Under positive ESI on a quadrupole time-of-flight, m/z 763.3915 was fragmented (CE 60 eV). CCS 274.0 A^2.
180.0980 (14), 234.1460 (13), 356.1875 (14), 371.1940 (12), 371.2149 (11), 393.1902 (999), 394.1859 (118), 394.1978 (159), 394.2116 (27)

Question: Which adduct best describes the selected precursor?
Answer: [2M+Na]+
Question: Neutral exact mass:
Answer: 370.2005
Question: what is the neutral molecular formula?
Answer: C20H26N4O3
Question: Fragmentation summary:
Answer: 393.1902 C20H26N4NaO3+
